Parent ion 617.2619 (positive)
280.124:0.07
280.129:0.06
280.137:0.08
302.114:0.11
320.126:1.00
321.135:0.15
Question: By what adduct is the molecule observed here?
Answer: [2M+Na]+
Question: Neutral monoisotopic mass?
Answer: 297.1365
Question: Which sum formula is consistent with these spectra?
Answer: C18H19NO3
Question: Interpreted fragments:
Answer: 320.126 C18H19NNaO3+; 302.114 C18H17NNaO2+; 280.129 C16H19NNaO2+
Question: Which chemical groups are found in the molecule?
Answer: amide, alcohol, benzene ring, furan
Question: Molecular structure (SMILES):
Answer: C1CCc2c1coc2C(=O)N1CCc2ccccc2C1CO
Question: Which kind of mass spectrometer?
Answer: Bruker timsTOF Pro 2
Question: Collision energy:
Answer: 60 eV
Question: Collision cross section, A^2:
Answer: 250.8
